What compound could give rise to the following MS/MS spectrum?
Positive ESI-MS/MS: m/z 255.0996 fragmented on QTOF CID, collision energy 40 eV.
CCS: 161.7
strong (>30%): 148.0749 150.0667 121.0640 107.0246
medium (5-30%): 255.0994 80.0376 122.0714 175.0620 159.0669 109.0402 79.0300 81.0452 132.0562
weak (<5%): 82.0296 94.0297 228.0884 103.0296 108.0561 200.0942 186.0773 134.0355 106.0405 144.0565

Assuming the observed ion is [M+H]+, M is 255.0996 - 1.0073 = 254.0923 Da.
Accurate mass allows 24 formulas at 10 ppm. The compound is C12H10N6O (+2.8 ppm, 11 rings plus double bonds).
Reading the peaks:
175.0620 C8H7N4O+, loss of C4H4N2
159.0669 C8H7N4+, loss of C4H4N2O
109.0402 C5H5N2O+, loss of C7H6N4
107.0246 C5H3N2O+, loss of C7H8N4
81.0452 C4H5N2+, loss of C8H6N4O
80.0376 C4H4N2+, loss of C8H7N4O
79.0300 C4H3N2+, loss of C8H8N4O
Cleavage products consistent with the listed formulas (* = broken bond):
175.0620 *C(=O)Nc1ccc2nc(C)nn2c1
109.0402 *C(=O)c1cncnc1
107.0246 *C(=O)c1cncnc1
81.0452 *c1cncnc1
In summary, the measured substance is Cc1nc2ccc(NC(=O)c3cncnc3)cn2n1, of composition C12H10N6O.
